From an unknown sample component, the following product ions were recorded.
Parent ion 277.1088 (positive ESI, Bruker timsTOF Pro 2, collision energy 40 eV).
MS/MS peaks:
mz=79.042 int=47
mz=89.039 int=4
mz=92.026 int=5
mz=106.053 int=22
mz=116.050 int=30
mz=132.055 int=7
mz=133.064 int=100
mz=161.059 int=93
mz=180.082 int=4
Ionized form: [M+H]+. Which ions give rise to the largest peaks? 180.082 C13H10N+, 161.059 C8H7N3O+, 132.055 C7H6N3+, 116.050 C8H6N+, 89.039 C7H5+. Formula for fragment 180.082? C13H10N+. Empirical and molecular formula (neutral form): C16H12N4O. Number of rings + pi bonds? 13. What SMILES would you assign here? N#Cc1ccccc1COc1cccc(-n2cncn2)c1.
